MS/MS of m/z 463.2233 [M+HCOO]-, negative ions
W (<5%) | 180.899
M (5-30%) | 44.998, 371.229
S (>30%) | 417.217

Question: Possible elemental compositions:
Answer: C18H34N4O5S (+0.3 ppm), C22H34F3O2P (+0.6 ppm), C12H35N8O4PS (+2.7 ppm), C19H30N8OS (-2.9 ppm), C17H37F2N2O3PS (+4.9 ppm); 43 CHNOPSFCl formulas within 5 ppm
Question: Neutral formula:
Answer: C18H34N4O5S
Question: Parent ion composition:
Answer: C19H35N4O7S-
Question: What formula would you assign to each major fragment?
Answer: 417.217 C18H33N4O5S-; 371.229 C17H31N4O5-
Question: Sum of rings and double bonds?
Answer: 4
Question: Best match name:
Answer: Biotin-PEG3-Amine
Question: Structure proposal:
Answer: NCCOCCOCCOCCNC(=O)CCCCC1SCC2NC(=O)NC21
Question: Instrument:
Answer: Orbitrap ID-X
Question: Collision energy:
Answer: NCE 20%
